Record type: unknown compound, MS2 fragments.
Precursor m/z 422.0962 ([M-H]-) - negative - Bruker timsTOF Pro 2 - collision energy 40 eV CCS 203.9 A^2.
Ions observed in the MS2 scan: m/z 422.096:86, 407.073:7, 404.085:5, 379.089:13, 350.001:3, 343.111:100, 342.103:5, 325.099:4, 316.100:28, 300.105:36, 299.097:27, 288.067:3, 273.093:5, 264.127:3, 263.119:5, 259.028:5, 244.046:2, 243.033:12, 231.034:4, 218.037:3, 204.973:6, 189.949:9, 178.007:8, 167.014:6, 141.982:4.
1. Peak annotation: 407.073 C18H18ClN3O4S-; 404.085 C19H19ClN3O3S-; 379.089 C18H20ClN2O3S-; 343.111 C18H19N2O3S-; 204.973 C7H6ClO3S-
2. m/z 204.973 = C7H6ClO3S-
3. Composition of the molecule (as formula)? C19H22ClN3O4S
4. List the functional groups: amide, methoxy, aniline nitrogen, sulfonamide, benzene ring, piperidine, aryl chloride
5. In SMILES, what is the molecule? COc1ccc(S(=O)(=O)Nc2ccc(N3CCCCC3)cc2C(N)=O)cc1Cl
